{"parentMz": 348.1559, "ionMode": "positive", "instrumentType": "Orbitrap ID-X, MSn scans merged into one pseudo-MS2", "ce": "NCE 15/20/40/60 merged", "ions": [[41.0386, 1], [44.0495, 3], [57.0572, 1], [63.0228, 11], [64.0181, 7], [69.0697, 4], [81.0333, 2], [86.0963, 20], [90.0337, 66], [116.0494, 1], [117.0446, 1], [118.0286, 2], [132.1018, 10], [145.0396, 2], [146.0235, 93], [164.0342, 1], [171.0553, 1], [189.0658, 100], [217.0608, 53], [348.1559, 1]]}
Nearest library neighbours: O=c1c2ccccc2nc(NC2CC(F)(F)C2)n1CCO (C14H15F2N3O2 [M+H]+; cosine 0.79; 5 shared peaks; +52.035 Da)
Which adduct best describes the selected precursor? [M+H]+
Neutral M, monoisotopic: 347.1481
Elemental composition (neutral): C17H21N3O5
Which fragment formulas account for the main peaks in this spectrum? 217.0608 C11H9N2O3+; 189.0658 C10H9N2O2+; 146.0235 C8H4NO2+; 132.1018 C6H14NO2+; 86.0963 C5H12N+; 69.0697 C5H9+
Class-specific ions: 86.0963 = leucine/isoleucine immonium
Structure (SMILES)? O=C(O)C(NC(=O)C(C)n1c(=O)[nH]c2ccccc2c1=O)C(C)CC
Assigned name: EiM07-17663
